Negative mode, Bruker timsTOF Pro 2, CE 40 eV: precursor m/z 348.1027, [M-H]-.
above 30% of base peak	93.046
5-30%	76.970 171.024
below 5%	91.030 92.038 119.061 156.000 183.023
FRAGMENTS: 93.046 C5H5N2-; 76.970 CHO2S-
FORMULA: C16H19N3O4S
SMILES: COc1cc(C(=O)NCCS(=O)(=O)Nc2ccccn2)ccc1C
